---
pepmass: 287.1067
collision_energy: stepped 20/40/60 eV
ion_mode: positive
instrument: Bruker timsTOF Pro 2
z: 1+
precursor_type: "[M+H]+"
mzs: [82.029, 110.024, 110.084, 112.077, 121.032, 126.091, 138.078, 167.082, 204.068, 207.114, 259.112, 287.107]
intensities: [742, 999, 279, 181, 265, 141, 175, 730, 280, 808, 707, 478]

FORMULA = C12H18N2O4S
SMILES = Cc1cc(C(=O)N(C(C)CS(C)(=O)=O)C2CC2)on1
NAME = N-cyclopropyl-N-(1-methanesulfonylpropan-2-yl)-3-methyl-1,2-oxazole-5-carboxamide
